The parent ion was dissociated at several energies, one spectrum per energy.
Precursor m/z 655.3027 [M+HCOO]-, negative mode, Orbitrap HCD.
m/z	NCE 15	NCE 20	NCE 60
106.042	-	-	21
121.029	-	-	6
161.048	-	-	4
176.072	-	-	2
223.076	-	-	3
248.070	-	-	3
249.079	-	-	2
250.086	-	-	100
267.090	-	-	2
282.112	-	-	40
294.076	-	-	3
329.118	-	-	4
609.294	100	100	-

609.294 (C37H41N2O6-) rules the low-energy spectrum, and 250.086 (C16H12NO2-) rules the high-energy one.
{"fragments": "609.294 C37H41N2O6-; 282.112 C17H16NO3-; 250.086 C16H12NO2-; 106.042 C7H6O-", "formula": "C37H42N2O6", "smiles": "COc1cc2c(cc1OC)C(Cc1ccc(O)c(Oc3cc4c(cc3OC)CCN(C)C4Cc3ccc(O)cc3)c1)N(C)CC2", "name": "Liensinine", "reported_from": "Nelumbo nucifera"}
